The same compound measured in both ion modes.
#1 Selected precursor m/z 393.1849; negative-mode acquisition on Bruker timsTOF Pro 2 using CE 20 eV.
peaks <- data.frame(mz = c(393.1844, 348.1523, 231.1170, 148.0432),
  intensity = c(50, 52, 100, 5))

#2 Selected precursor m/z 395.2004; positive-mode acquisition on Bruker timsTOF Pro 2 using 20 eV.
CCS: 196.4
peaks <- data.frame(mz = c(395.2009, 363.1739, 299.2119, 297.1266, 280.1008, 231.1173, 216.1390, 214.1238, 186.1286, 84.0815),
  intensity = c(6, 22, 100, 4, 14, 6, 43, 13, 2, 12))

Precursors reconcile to 394.1922 from 393.1849 as [M-H]-, 394.1931 from 395.2004 as [M+H]+.
1. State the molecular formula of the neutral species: C20H30N2O4S
2. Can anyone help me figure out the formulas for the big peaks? from the [M-H]- precursor, 348.1523 C18H24N2O3S-, 231.1170 C10H19N2O2S-, 148.0432 C5H10NO2S-
3. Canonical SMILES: COCc1cccc(CC(=O)N2CCCC(S(=O)(=O)NC3CCCC3)C2)c1
